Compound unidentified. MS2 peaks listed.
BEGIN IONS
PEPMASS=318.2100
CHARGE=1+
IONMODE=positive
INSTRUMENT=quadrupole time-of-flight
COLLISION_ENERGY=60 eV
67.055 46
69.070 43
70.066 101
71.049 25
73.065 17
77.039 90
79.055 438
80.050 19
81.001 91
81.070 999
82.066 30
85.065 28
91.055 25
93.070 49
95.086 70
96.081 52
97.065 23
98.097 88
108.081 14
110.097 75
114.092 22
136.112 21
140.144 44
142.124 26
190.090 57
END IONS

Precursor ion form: [M+H]+. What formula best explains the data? C16H31NO3S. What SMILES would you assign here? CC(C)C1OCCCC1CNC1CCCCC1S(C)(=O)=O.
